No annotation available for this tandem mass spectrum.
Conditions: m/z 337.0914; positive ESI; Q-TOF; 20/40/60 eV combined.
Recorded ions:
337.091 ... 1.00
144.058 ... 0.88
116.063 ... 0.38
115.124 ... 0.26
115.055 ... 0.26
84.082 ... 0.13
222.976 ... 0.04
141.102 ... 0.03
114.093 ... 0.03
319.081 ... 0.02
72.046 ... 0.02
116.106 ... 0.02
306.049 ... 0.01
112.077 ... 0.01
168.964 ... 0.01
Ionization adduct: [M+H]+. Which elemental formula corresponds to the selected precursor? C16H22BrN2O+. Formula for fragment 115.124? C6H15N2+. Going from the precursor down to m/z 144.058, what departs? C6H14BrN2. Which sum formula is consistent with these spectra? C16H21BrN2O. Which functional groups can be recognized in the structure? amide; secondary amine; benzene ring; pyrrolidine; aryl bromide. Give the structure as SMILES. CNCC1CCN(C(=O)C2CC2c2ccc(Br)cc2)C1. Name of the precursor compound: ({1-[2-(4-bromophenyl)cyclopropanecarbonyl]pyrrolidin-3-yl}methyl)(methyl)amine.
